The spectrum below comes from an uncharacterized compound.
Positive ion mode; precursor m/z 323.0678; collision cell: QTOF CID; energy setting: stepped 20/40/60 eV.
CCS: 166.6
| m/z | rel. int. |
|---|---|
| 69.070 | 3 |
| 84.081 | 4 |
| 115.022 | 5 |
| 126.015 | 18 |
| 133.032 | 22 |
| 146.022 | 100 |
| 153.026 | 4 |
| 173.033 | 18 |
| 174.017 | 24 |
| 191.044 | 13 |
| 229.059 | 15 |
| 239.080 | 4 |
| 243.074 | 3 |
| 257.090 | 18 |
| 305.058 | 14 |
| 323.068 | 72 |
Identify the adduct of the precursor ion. [M+H]+. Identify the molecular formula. C12H13F3N2O3S. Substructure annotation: amide, sulfone, pyridine, trifluoromethyl. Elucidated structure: CC1C(NC(=O)c2cccc(C(F)(F)F)n2)CCS1(=O)=O.
